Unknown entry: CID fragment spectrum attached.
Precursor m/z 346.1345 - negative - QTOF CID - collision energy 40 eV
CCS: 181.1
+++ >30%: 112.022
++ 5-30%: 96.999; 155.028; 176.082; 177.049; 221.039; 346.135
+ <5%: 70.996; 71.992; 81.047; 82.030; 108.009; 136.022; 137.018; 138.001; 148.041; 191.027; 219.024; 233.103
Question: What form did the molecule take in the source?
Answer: [M-H]-
Question: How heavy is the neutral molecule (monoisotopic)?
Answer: 347.1416
Question: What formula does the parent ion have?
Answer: C16H20N5O2S-
Question: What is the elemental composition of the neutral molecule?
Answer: C16H21N5O2S
Question: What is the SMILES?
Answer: s1nc(C)c(C(=O)NC2CCC(=O)N(C)C2c2ccnn2C)c1C
